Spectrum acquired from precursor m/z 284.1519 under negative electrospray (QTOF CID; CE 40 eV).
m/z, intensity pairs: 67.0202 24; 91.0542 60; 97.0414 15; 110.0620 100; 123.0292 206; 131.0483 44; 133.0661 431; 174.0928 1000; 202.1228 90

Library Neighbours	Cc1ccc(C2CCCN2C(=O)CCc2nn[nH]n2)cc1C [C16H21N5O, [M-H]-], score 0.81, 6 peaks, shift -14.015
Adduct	[M-H]-
Candidate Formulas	C7H21ClFN9 (-0.2 ppm), C15H19N5O (+0.8 ppm), C11H24FNO6 (+1.4 ppm), C14H23NO5 (+5.4 ppm), C12H25F2NO2S (+6.2 ppm); 15 CHNOPSFCl formulas within 10 ppm
Formula	C15H19N5O
Fragments	202.1228 C13H16NO-, 174.0928 C11H12NO-, 123.0292 C4H3N4O-, 110.0620 C6H8NO-, 91.0542 C7H7-
Smiles	Cc1ccc(C2CCCN2C(=O)CCc2nn[nH]n2)cc1
Name	1-[2-(4-methylphenyl)pyrrolidin-1-yl]-3-(2H-1,2,3,4-tetrazol-5-yl)propan-1-one
